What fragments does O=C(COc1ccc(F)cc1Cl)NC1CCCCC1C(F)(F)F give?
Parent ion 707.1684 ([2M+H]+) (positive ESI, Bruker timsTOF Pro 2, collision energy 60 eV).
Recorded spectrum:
131.067=10.3; 158.999=17.7; 159.003=73.6; 160.996=33.4; 168.097=8.8; 168.100=11.8; 178.030=9.4; 180.093=9.8;
180.100=34.6; 189.095=10.3; 204.021=9.9; 204.025=50.4; 208.095=40.7; 354.088=100.0
Collision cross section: 254.3
